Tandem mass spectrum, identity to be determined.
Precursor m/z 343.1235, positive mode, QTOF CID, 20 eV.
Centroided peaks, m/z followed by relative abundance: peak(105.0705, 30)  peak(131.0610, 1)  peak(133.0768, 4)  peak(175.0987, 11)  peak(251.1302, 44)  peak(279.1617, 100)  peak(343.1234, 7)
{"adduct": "[M+H]+", "formula": "C17H18N4O2S", "smiles": "CCn1c(-c2ccccn2)nnc1S(=O)(=O)Cc1ccc(C)cc1"}
